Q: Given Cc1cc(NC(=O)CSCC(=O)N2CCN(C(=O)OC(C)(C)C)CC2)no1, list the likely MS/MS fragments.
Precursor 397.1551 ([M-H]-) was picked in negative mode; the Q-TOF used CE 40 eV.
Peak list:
Weak | 72.976,111.057,123.020,126.002,169.008,171.060,259.112
Medium | 86.991,96.033,159.059
Strong | 97.041
